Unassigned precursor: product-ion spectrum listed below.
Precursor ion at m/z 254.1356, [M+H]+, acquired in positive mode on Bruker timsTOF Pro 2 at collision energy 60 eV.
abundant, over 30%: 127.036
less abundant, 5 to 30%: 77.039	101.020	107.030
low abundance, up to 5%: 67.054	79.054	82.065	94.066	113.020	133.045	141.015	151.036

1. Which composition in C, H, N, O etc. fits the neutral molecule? C14H17F2NO
2. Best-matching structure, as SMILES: OC1(Cc2ccc(F)cc2F)CC2CCC(C1)N2
3. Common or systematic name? 3-[(2,4-difluorophenyl)methyl]-8-azabicyclo[3.2.1]octan-3-ol
